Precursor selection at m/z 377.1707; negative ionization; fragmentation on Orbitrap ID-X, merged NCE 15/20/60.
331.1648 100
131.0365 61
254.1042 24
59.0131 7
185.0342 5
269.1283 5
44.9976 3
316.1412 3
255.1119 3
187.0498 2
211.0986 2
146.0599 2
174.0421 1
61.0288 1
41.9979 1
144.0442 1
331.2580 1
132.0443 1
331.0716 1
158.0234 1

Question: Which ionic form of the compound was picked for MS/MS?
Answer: [M+HCOO]-
Question: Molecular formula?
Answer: C18H24N2O4
Question: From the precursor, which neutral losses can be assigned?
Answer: CH2O2 (formic acid from the adduct) to 331.1648
Question: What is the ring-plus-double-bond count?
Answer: 8
Question: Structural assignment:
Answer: COc1ccc2cc(C(=O)NCC3(OCCO)CCCC3)[nH]c2c1
